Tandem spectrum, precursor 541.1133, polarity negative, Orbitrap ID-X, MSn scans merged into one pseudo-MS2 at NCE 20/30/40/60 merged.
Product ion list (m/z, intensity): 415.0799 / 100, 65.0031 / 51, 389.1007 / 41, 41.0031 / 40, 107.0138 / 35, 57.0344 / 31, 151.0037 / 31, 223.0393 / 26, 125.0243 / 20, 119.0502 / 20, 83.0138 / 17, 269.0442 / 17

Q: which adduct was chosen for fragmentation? [M-H]-
Formula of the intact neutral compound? C30H22O10
Structure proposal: O=C1CC(c2ccc(O)cc2)Oc2c1c(O)cc(O)c2C1C(=O)c2c(O)cc(O)cc2OC1c1ccc(O)cc1
